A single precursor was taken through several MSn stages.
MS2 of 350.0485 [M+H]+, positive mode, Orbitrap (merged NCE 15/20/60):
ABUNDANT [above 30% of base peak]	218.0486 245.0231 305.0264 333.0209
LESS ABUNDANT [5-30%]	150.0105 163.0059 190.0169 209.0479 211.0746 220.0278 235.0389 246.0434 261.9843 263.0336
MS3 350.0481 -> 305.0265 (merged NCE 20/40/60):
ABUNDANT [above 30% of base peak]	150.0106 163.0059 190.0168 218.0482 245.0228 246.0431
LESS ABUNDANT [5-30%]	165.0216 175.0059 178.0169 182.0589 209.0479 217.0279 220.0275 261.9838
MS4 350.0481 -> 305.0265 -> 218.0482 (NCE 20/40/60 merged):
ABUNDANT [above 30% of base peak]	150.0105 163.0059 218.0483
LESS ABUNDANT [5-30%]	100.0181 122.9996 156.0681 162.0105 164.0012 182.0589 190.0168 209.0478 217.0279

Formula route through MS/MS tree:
C14H13ClN5O2S+ -(CH3NO)-> C13H10ClN4OS+
Which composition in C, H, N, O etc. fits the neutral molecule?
C14H12ClN5O2S
Suggested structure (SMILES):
c12nc(SC(C)C(N)=O)[nH]c(=O)c1cnn2-c1cccc(Cl)c1
Compound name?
HS38
